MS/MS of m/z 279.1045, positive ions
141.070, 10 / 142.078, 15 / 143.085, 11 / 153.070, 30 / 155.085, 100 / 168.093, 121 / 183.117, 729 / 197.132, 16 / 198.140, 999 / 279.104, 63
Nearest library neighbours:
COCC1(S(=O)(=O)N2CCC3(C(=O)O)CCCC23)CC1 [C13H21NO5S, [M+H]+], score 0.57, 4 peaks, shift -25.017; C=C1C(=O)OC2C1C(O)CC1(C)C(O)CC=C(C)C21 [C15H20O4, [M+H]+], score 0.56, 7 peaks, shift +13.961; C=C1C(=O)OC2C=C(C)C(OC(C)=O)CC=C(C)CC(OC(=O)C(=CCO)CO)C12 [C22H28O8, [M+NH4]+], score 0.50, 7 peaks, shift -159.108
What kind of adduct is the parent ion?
[M+H]+
Which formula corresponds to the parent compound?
C15H18O3S
Enter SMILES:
Cc1cc(S(=O)(=O)O)c2c(C)ccc(C(C)C)cc1-2
What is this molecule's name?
Gualenic acid
Instrument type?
Orbitrap ID-X
Which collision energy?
NCE 20/30/60 merged
